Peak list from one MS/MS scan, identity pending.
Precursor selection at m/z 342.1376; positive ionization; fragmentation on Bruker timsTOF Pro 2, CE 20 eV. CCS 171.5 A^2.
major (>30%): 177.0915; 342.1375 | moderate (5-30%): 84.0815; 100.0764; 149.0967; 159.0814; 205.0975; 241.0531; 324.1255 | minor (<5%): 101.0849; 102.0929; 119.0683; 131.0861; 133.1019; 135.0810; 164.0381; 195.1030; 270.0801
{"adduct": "[M+H]+", "formula": "C16H23NO5S", "smiles": "Cc1cc(C)c(S(=O)(=O)N2CCC(O)C2C)c(C)c1CC(=O)O"}
